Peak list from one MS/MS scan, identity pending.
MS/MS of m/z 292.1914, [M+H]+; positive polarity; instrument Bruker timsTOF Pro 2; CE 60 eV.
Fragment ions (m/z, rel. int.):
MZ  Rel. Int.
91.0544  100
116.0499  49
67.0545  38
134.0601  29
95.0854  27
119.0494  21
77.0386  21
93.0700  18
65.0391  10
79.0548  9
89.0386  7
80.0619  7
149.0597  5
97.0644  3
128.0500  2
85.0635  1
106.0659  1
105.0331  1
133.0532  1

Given [M+H]+, one obtains M = 292.1914 - 1.0073 = 291.1841 Da.
There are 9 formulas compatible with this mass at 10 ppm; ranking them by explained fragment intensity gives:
C17H25NO3 +2.3 ppm, 99%
C15H22FN5 -6.2 ppm, 92%
C10H25N7OS 0.0 ppm, 34%
C11H26N5O2P +5.9 ppm, 33%
Alternative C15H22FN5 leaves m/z 149.0597 unexplained; C17H25NO3 annotates it as C9H9O2+.
Final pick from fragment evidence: C17H25NO3, at +2.3 ppm, RDBE 6.
Annotated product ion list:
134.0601 C8H8NO+, loss of C9H18O2
116.0499 C8H6N+, loss of C9H20O3
95.0854 C7H11+, loss of C10H15NO3
91.0544 C7H7+, loss of C10H19NO3; benzyl/tropylium
67.0545 C5H7+, loss of C12H19NO3
Which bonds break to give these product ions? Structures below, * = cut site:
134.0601 *Cc1ccccc1C(=O)N*
95.0854 *C1CC(*)(C)C1(C)C
91.0544 *Cc1ccccc1*
The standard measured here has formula C17H25NO3 and structure COCc1ccccc1C(=O)NC1CC(C)(OC)C1(C)C.
